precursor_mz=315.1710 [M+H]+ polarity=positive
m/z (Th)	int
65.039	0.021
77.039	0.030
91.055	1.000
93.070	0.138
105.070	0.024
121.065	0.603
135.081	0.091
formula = C18H22N2O3
fragments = 121.065 C8H9O+, 93.070 C7H9+, 91.055 C7H7+
diagnostic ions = 121.065 = methoxybenzyl; 91.055 = benzyl/tropylium; 77.039 = phenyl
smiles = COc1ccc(CCNC(=O)NCc2ccccc2OC)cc1
instrument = Bruker timsTOF Pro 2
collision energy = 40 eV
ccs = 167.1
